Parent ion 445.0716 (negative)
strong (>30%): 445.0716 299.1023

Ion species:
[M-H]-
Determine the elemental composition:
C22H20Cl2N2O4
Assigned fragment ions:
299.1023 C16H15N2O4-
Total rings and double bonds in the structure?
13
Inferred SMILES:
COc1ccc(N2C(=O)C3CCCCC3C2=O)cc1NC(=O)c1ccc(Cl)cc1Cl
Which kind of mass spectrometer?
Orbitrap ID-X
Energy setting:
NCE 20%
